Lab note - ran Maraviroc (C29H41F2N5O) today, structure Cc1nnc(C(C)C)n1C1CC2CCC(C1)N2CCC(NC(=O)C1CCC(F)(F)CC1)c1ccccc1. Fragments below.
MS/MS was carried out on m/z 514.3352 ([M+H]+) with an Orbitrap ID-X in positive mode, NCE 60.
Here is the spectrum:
strong (>30%): 106.0647 [C7H8N+] 117.0694 [C9H9+]
medium (5-30%): 99.0600 [C6H8F+] 115.0538 [C9H7+] 124.1117 [C8H14N+] 280.1507 [C16H20F2NO+]
weak (<5%): 79.0538 [C6H7+] 91.0538 [C7H7+] 260.1442 [C16H19FNO+]
